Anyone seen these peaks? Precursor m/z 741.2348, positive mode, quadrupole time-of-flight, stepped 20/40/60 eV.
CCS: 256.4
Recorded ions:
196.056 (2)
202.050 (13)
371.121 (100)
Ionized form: [2M+H]+
What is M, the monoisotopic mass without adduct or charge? 370.1129
Candidate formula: C20H16F2N2O3
Formula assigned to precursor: C40H33F4N4O6+
IHD? 13
